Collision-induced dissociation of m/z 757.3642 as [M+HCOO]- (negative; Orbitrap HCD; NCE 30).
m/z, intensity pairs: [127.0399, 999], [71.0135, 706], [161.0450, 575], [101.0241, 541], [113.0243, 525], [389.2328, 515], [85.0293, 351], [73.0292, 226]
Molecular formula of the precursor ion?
C37H57O16-
Anything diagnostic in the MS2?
113.0243 = hexuronic-acid or hexose ring fragment
What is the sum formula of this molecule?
C36H56O14
rdbe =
9
SMILES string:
COC1C(O)C(OC2CC(O)C3(C)C(CCC4C3CCC3(C)C(C5=CC(=O)OC5)CCC43O)C2)OC(C)C1OC1OC(CO)C(O)C(O)C1O
Which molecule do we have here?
Acobioside a
